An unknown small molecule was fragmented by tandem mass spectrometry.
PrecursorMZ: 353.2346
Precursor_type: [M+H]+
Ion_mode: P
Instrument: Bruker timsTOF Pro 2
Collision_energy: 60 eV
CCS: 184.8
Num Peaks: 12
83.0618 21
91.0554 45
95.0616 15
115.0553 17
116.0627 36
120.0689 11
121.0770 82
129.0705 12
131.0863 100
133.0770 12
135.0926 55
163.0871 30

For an [M+H]+ ion, the uncharged species has mass 353.2346 - 1.0073 = 352.2273 Da.
Mass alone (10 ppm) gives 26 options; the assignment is C21H28N4O, error +2.9 ppm, RDBE 10.
Candidate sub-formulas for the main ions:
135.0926 C8H11N2+, loss of C13H18N2O
131.0863 C10H11+, loss of C11H18N4O
121.0770 C7H9N2+, loss of C14H20N2O
116.0627 C9H8+, loss of C12H21N4O
91.0554 C7H7+, loss of C14H22N4O; benzyl/tropylium
Compound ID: (5R,6S)-5-({[(3-cyclopropylphenyl)methyl]amino}methyl)-1-methyl-6-(1-methyl-1H-imidazol-2-yl)piperidin-2-one; molecular formula C21H28N4O; SMILES CN1C(=O)CCC(CNCc2cccc(C3CC3)c2)C1c1nccn1C
